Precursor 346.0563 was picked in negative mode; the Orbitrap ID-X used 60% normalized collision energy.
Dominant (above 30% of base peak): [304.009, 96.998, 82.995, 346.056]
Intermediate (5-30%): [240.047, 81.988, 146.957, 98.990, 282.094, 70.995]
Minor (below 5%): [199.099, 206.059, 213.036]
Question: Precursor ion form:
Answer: [M-H]-
Question: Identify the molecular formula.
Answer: C17H17NO3S2
Question: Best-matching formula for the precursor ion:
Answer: C17H16NO3S2-
Question: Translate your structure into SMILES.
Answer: c1ccsc1S(=O)(=O)Nc1ccc2oc3c(c2c1)CC(C)CC3
